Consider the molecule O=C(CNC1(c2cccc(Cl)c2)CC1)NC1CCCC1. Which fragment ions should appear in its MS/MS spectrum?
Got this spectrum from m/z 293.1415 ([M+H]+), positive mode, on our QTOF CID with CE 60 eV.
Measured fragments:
125.0156 100 C7H6Cl+
115.0545 49 C9H7+
116.0621 49 C9H8+
89.0387 21 C7H5+
98.9998 10
152.0268 8 C8H7ClN+
144.0815 8 C10H10N+
130.0651 5 C9H8N+
110.9999 4 C6H4Cl+
145.0877 4 C10H11N+
151.0315 3 C9H8Cl+
103.0544 2 C8H7+
180.0584 2 C10H11ClN+
